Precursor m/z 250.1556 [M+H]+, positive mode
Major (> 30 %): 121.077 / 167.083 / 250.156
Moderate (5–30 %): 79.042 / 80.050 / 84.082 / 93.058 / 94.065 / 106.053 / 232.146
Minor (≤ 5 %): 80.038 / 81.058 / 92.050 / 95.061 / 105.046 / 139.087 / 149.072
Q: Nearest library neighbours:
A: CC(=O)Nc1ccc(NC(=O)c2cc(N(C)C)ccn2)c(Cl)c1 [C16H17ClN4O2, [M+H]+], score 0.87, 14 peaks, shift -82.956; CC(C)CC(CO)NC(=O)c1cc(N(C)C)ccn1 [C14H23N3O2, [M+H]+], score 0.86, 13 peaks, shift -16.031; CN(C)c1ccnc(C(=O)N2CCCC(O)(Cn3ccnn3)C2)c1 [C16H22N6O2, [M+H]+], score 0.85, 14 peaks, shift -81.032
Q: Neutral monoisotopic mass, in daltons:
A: 249.1477
Q: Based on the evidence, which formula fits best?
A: C13H19N3O2
Q: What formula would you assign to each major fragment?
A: 232.146 C13H18N3O+, 121.077 C7H9N2+, 106.053 C6H6N2+, 94.065 C6H8N+, 93.058 C6H7N+, 84.082 C5H10N+, 80.050 C5H6N+, 79.042 C5H5N+
Q: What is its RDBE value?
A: 6
Q: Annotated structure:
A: CN(C)c1ccnc(C(=O)N2CCCC(O)C2)c1
Q: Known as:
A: 1-[4-(dimethylamino)pyridine-2-carbonyl]piperidin-3-ol
Q: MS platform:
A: Bruker timsTOF Pro 2
Q: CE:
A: 20/40/60 eV combined
Q: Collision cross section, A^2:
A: 157.3
